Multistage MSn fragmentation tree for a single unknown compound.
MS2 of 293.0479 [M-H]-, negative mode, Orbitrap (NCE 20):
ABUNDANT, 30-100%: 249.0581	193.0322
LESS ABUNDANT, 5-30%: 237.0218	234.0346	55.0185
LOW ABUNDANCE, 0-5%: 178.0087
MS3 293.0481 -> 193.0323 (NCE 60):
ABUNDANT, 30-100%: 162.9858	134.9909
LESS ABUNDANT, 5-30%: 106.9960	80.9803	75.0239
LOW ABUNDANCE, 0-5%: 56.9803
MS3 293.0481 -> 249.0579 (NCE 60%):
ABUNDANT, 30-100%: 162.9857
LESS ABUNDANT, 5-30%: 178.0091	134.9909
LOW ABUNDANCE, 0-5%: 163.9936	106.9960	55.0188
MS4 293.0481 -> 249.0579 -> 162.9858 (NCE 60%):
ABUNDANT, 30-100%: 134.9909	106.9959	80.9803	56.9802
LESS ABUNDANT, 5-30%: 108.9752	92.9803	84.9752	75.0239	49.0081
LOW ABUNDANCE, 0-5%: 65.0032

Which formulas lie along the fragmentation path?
C14H13O5S- -(C4H4O3)-> C10H9O2S-
C14H13O5S- -(CO2)-> C13H13O3S-
FORMULA: C14H14O5S
SMILES: COc1cc2cc(C(=O)CCC(=O)O)sc2cc1OC
NAME: MSA-2
